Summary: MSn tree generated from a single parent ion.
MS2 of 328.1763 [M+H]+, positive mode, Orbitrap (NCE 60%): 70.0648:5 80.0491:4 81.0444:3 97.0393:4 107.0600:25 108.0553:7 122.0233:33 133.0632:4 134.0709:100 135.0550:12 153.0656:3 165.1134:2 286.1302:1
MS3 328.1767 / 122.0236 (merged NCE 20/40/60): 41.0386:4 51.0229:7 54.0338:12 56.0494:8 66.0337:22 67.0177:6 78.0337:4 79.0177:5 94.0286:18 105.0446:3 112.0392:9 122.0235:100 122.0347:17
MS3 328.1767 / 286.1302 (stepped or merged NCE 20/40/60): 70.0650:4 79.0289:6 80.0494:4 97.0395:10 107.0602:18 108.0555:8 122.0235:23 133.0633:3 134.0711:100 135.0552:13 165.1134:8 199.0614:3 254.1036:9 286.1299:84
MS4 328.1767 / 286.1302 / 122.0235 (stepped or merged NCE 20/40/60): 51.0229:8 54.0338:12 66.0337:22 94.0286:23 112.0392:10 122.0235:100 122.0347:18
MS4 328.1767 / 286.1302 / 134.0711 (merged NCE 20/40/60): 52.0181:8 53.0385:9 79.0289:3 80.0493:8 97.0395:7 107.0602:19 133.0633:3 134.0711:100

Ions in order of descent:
C17H22N5O2+, minus C11H18N4 gives C6H4NO2+
C17H22N5O2+, minus C3H6 gives C14H16N5O2+, minus C8H12N4 gives C6H4NO2+
C17H22N5O2+, minus C3H6 gives C14H16N5O2+, minus C7H8N2O2 gives C7H8N3+
Give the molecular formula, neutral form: C17H21N5O2. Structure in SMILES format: c1cncc(N2CC(N(C)C(=O)c3ccc(OC(C)C)nc3)C2)n1.
